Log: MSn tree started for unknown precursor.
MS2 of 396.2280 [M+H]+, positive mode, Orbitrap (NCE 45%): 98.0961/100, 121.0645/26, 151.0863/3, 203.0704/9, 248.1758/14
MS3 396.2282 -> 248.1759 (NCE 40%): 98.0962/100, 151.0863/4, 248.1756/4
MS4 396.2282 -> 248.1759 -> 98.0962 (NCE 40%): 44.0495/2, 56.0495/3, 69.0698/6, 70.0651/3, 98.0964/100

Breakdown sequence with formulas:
C23H30N3O3+ -(C9H8O2)-> C14H22N3O+ -(C8H10N2O)-> C6H12N+
Assigned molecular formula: C23H29N3O3. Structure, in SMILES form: COc1ccccc1CC(=O)N1CCC(Cn2nc3c(cc2=O)CCCC3)CC1.
